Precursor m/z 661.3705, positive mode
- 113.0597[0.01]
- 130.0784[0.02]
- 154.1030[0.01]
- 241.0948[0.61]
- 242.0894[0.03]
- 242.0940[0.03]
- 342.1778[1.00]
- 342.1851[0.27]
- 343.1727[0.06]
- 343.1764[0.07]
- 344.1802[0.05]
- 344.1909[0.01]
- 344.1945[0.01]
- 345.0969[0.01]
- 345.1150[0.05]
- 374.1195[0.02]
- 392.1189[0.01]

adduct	[2M+Na]+
neutral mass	319.1896
formula	C17H25N3O3
precursor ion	C34H50N6NaO6+
fragments	242.0894 C11H13N3NaO2+; 241.0948 C12H14N2NaO2+
smiles	CC(C)NC(=O)c1cccc(CNC(=O)N2CCOC(C)C2)c1
instrument	Bruker timsTOF Pro 2
collision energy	60 eV
ccs	253.7
